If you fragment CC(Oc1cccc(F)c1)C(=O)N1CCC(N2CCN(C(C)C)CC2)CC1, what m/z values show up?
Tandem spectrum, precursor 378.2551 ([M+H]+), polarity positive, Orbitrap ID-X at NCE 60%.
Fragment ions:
30-100%: [84.0811 [C5H10N+],139.0561 [C8H8FO+]]
5-30%: [55.0544 [C4H7+],56.0497 [C3H6N+],82.0654 [C5H8N+],83.0732 [C5H9N+],87.0919 [C4H11N2+],111.0610 [C7H8F+]]
